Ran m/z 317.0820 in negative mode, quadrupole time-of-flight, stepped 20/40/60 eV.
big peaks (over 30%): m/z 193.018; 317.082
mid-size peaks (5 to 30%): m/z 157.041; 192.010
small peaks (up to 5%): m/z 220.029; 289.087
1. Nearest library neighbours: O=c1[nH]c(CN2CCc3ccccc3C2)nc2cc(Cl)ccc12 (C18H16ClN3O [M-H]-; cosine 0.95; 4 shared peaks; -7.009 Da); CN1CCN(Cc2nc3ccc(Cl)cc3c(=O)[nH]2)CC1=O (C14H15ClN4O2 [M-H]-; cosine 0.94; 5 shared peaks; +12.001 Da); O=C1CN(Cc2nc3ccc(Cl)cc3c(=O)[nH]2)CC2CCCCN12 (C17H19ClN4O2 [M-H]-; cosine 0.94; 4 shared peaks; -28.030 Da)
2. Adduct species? [M-H]-
3. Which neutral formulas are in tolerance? C15H17F3O2S (-2.7 ppm), C15H15ClN4O2 (+2.9 ppm), C14H19ClO6 (+7.1 ppm); 75 CHNOPSFCl formulas within 10 ppm
4. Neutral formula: C15H15ClN4O2
5. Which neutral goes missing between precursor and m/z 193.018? C6H8N2O
6. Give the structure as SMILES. O=C1CN(Cc2nc3ccc(Cl)cc3c(=O)[nH]2)CC2(CC2)N1
7. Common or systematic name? 6-chloro-2-({5-oxo-4,7-diazaspiro[2.5]octan-7-yl}methyl)-3,4-dihydroquinazolin-4-one
